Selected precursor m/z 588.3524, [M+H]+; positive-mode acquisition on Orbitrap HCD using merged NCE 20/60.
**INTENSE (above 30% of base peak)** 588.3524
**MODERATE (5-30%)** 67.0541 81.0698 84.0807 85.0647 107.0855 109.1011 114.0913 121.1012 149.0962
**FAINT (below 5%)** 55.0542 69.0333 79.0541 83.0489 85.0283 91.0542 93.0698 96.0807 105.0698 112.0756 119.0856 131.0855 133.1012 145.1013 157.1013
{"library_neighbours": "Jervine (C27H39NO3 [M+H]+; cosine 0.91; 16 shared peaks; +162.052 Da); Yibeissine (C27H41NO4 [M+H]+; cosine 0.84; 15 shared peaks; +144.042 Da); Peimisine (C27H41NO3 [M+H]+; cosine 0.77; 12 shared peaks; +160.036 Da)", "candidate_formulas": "C33H49NO8 (-1.2 ppm), C29H45N7O6 (+3.4 ppm), C21H49N9O8S (+4.5 ppm); 103 CHNOPSFCl formulas within 5 ppm", "formula": "C33H49NO8", "fragments": "114.0913 C6H12NO+, 109.1011 C8H13+, 67.0541 C5H7+", "class": "Steroids and steroid derivatives", "smiles": "CC1=C2C(=O)C3C(CC=C4CC(OC5OC(CO)C(O)C(O)C5O)CCC43C)C2CCC12OC1CC(C)CNC1C2C", "name": "Pseudojervine"}
